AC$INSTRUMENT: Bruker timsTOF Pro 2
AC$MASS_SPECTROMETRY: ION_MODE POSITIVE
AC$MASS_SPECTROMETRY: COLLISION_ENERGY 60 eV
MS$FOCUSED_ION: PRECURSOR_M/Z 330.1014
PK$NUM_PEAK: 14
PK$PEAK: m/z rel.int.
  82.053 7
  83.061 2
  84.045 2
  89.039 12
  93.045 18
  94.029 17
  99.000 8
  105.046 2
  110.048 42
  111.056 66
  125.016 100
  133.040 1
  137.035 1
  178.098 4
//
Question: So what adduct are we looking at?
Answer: [M+H]+
Question: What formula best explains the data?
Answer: C17H16ClN3O2
Question: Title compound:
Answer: 2-(2-chlorophenyl)-N-[3-(3-cyanopropoxy)pyridin-2-yl]acetamide
Question: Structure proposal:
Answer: N#CCCCOc1cccnc1NC(=O)Cc1ccccc1Cl
